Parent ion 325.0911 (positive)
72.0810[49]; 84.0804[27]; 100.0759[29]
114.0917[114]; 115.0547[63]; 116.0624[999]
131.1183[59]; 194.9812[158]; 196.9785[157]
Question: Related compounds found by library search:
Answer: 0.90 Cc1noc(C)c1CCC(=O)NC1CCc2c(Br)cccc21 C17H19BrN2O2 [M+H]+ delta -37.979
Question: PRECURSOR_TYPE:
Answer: [M+H]+
Question: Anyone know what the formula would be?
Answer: C15H21BrN2O
Question: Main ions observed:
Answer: 194.9812 C9H8Br+, 116.0624 C9H8+, 114.0917 C6H12NO+
Question: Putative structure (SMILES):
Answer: CNC(=O)C(C)(C)CNC1CCc2c(Br)cccc21
Question: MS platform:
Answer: Bruker timsTOF Pro 2
Question: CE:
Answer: 40 eV
Question: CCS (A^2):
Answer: 170.6
